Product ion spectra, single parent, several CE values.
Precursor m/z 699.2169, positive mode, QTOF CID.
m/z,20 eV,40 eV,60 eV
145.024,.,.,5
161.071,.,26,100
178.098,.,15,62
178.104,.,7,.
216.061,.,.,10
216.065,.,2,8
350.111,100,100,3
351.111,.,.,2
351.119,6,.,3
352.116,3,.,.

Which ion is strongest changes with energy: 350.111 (C17H15F3N3O2+) at the low end, 161.071 (C9H9N2O+) at the high end.
Which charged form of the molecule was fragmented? [2M+H]+
Major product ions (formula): 350.111 C17H15F3N3O2+; 178.098 C9H12N3O+; 161.071 C9H9N2O+
From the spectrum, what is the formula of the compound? C17H14F3N3O2
Title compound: N-[2-(2-oxo-2,3-dihydro-1H-1,3-benzodiazol-1-yl)ethyl]-2-(2,4,5-trifluorophenyl)acetamide
Give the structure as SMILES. Fc1cc(F)c(F)cc1CC(=O)NCCn1c(=O)[nH]c2ccccc21
